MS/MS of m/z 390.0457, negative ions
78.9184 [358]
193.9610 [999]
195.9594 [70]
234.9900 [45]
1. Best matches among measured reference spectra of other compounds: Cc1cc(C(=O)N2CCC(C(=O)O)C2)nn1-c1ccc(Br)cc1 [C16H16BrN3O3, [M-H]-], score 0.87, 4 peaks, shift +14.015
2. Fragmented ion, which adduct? [M-H]-
3. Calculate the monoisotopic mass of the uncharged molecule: 391.0532
4. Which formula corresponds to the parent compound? C17H18BrN3O3
5. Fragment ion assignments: 78.9184 Br-
6. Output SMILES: Cc1cc(C(=O)N2CCC(C(=O)O)CC2)nn1-c1ccc(Br)cc1
7. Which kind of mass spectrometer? Bruker timsTOF Pro 2
8. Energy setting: 40 eV
9. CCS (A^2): 201.0
